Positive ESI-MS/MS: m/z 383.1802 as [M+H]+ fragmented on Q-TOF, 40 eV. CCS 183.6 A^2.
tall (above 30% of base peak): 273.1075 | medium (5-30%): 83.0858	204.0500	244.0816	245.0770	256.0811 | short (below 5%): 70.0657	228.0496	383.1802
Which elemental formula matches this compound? C17H21F3N6O. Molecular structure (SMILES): C(=O)(C1CCCCC1)N1CCC(Nc2nc(C(F)(F)F)nc3[nH]cnc23)C1.
